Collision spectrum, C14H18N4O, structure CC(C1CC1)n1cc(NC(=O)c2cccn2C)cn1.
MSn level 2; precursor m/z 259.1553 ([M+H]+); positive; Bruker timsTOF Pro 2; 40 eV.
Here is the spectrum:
BIG PEAKS (over 30%): 108.045 [C6H6NO+]
MID-SIZE PEAKS (5 to 30%): 69.071 [C5H9+] / 80.050 [C5H6N+] / 82.066 [C5H8N+] / 110.035 [C4H4N3O+]
SMALL PEAKS (up to 5%): 67.043 [C4H5N+] / 82.041 [C3H4N3+] / 94.066 / 191.094 [C9H11N4O+]
